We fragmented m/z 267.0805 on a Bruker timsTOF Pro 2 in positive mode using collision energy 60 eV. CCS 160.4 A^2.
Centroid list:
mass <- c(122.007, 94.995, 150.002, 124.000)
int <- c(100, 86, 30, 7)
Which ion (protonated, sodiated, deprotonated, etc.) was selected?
[M+H]+
Empirical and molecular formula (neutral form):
C12H14N2O3S
Propose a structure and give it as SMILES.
O=C(NCC1COCC1O)c1cc2sccc2[nH]1
